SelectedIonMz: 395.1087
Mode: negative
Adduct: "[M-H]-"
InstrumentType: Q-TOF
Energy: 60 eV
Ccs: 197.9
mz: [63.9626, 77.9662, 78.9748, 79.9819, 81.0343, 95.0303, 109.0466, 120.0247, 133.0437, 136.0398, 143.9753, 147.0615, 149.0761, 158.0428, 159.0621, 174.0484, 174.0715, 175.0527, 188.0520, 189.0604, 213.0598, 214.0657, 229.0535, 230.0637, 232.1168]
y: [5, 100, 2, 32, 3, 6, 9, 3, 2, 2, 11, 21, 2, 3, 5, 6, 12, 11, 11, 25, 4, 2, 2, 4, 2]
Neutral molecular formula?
C18H21FN2O5S
Can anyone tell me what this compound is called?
N-[(3-fluorophenyl)methyl]-2-methyl-N-[(oxolan-2-yl)methyl]-5-sulfamoylfuran-3-carboxamide
Enter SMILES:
C(C1CCCO1)N(Cc1cccc(F)c1)C(=O)c1cc(S(N)(=O)=O)oc1C
